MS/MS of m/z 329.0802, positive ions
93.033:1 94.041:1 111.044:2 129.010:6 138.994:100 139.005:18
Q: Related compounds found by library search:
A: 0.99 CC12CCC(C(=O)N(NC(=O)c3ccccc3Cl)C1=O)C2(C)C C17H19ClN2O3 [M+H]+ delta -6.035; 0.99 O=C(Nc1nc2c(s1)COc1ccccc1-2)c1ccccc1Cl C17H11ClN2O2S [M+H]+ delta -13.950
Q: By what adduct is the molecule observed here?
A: [M+H]+
Q: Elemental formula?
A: C16H13ClN4O2
Q: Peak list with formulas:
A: 138.994 C7H4ClO+
Q: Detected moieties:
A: methoxy, benzene ring, aryl chloride
Q: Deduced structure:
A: COc1ccc(-c2nc(N)n(C(=O)c3ccccc3Cl)n2)cc1
Q: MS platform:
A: Orbitrap ID-X
Q: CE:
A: 60% (normalized)
